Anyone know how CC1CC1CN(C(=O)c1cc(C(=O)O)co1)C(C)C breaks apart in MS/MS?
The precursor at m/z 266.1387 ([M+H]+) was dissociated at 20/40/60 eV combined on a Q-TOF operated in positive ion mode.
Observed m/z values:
(69.0707,0.02); (92.9977,0.19); (95.0134,0.03); (111.0083,0.02); (120.9926,0.09); (139.0031,1.00); (156.0297,0.18); (168.0295,0.28); (198.0765,0.10); (210.0766,0.14); (224.0923,0.12); (266.1392,0.24).
